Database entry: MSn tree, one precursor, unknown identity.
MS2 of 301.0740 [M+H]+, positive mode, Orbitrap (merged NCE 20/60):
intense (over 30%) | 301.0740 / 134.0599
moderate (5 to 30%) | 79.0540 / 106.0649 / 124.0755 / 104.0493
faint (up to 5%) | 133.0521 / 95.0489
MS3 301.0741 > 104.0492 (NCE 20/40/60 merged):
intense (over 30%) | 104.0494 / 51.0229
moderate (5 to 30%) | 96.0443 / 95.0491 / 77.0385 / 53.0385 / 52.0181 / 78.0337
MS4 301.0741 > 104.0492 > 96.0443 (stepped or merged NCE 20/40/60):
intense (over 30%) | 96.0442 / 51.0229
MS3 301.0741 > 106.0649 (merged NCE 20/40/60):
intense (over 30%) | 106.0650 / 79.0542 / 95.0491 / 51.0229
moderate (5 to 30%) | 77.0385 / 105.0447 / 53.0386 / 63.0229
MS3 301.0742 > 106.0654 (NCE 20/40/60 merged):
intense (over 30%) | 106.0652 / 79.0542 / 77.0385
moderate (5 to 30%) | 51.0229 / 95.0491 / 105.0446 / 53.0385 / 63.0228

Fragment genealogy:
C16H14ClN2O2+ -(C9H8ClNO2)-> C7H6N+
C16H14ClN2O2+ -(C9H6ClNO2)-> C7H8N+
C16H14ClN2O2+ -(C9H6ClNO2)-> C7H8N+
{"formula": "C16H13ClN2O2", "smiles": "c1cc(Cl)c(C)c(NC(=O)c2cc3nc(C)ccc3o2)c1"}
